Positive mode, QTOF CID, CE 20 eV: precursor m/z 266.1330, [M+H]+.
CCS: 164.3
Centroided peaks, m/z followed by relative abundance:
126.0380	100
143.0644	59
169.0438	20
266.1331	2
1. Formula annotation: C13H19N3OS
2. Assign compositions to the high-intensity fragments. 169.0438 C7H9N2OS+; 143.0644 C6H11N2S+; 126.0380 C6H8NS+
3. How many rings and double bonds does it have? 6
4. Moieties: urea; thiazole; alkyne
5. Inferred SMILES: N(C(=O)NCc1csc(CC)n1)C(C#C)C(C)C
